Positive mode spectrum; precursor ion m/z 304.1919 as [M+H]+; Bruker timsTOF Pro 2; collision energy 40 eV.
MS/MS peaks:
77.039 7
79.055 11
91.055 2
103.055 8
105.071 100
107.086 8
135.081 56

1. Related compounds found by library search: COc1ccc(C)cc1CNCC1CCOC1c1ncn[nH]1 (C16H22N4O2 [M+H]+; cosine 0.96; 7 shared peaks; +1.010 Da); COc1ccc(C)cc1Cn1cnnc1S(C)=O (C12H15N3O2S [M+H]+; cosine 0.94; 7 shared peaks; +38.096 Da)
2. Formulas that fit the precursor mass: C11H25N7OS (+1.6 ppm), C18H25NO3 (+3.9 ppm), C13H26ClN5O (+6.7 ppm), C15H29NO3S (-7.2 ppm), C12H26N5O2P (+7.3 ppm); 12 CHNOPSFCl formulas within 10 ppm
3. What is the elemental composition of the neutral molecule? C18H25NO3
4. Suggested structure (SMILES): COc1ccc(C)cc1CN1C(C(=O)O)CC2CCCCC21
5. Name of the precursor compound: 1-[(2-methoxy-5-methylphenyl)methyl]-octahydro-1H-indole-2-carboxylic acid
